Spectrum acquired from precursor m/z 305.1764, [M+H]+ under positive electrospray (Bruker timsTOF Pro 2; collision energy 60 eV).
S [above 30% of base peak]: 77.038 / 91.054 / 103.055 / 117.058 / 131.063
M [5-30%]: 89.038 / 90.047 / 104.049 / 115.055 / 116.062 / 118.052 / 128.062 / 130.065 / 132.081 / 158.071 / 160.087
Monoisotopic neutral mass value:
304.1688
How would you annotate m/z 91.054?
C7H7+
Formula:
C19H20N4
What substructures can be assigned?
secondary amine; benzene ring; pyridine; pyrazole
Suggested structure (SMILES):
c1ccc(C2(CNCc3c[nH]nc3-c3cccnc3)CC2)cc1
